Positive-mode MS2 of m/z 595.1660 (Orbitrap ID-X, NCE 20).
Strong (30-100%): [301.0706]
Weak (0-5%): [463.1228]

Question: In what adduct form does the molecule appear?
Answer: [M+H]+
Question: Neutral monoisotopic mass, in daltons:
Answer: 594.1585
Question: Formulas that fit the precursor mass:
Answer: C27H30O15 (+0.4 ppm), C17H28F2N6O15 (+1.1 ppm), C30H37ClFO3PS2 (-1.2 ppm), C20H32ClF4N6O4PS (+3.2 ppm), C29H28ClFN6O3S (-4.9 ppm); 451 CHNOPSFCl formulas within 5 ppm
Question: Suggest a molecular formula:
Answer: C27H30O15
Question: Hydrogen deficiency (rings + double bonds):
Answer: 13
Question: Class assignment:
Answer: Phenylpropanoids and polyketides > Isoflavonoids
Question: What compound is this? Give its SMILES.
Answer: O(c1cc2occ(-c3ccc(O)cc3)c(=O)c2c(O)c1OC)C1OC(COC2OCC(O)C(O)C2O)C(O)C(O)C1O
Question: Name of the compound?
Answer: Tectorigenin 7-O-xylosylglucoside
